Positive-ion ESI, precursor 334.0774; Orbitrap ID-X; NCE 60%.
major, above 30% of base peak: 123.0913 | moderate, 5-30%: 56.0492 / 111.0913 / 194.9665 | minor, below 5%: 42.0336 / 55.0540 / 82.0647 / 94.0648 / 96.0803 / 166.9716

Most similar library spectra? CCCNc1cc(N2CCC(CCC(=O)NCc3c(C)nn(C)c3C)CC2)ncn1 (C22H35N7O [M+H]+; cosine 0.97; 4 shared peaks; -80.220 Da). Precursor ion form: [M+H]+. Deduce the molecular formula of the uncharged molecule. C16H16ClN3OS. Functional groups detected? amide; benzene ring; thiophene; pyrazole; aryl chloride. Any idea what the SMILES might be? Cc1nn(C)c(C)c1CNC(=O)c1sc2ccccc2c1Cl.
